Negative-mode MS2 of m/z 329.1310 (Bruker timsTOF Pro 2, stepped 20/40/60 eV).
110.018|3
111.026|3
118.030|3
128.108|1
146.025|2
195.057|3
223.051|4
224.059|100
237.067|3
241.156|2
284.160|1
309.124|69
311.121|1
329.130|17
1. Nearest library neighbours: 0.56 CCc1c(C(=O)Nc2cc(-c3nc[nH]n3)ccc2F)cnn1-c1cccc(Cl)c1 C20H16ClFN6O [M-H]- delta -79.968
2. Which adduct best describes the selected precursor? [M-H]-
3. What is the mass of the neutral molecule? 330.1380
4. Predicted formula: C18H19FN2O3
5. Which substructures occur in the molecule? amide; phenol; benzene ring; pyridine; aryl fluoride
6. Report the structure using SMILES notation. C(=O)(c1c(O)cccc1F)N(Cc1ccncc1)CC1CCCO1
